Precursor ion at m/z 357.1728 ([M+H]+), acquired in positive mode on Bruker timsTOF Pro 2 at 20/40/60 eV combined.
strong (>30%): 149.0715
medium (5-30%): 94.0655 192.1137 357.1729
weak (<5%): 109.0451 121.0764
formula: C19H21FN4O2
smiles: CN(C)c1ccc(C(=O)NC2CCN(Cc3ccc(F)cc3)C2=O)cn1
